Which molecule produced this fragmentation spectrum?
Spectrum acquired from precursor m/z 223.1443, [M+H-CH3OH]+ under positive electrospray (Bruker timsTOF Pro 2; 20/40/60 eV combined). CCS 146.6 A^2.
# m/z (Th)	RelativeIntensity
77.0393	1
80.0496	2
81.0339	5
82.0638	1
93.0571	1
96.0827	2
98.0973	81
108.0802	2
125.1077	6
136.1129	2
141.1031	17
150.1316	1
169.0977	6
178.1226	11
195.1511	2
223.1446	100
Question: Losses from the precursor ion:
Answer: CH3NO (formamide (or NH3 + CO)) to 178.1226
Question: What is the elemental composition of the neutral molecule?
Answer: C13H22N2O3
Question: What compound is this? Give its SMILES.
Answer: COC(C(=O)N1CCC(C)CC1C(N)=O)C1CC1
